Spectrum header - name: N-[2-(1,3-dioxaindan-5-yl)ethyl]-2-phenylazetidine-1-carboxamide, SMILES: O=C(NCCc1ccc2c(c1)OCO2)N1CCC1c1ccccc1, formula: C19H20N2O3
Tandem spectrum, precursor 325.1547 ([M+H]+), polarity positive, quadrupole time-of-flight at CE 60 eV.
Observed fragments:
m_z 65.0387 ab 42 ann C5H5+
m_z 77.0387 ab 25 ann C6H5+
m_z 91.0545 ab 1000 ann C7H7+
m_z 119.0495 ab 379 ann C8H7O+
m_z 147.0447 ab 21 ann C9H7O2+
m_z 149.0603 ab 168 ann C9H9O2+
CCS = 172.6
